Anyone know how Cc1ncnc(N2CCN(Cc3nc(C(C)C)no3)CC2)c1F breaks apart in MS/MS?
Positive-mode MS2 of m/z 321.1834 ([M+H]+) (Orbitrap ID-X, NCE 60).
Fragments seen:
[56.0493] 97 "C3H6N+"; [82.0647] 223 "C5H8N+"; [113.0508] 57 "C5H6FN2+"; [127.0663] 190; [134.0712] 51 "C7H8N3+"; [152.0616] 52 "C7H7FN3+"; [154.0773] 999 "C7H9FN3+"; [180.0931] 894 "C9H11FN3+"; [209.1199] 73 "C10H14FN4+"
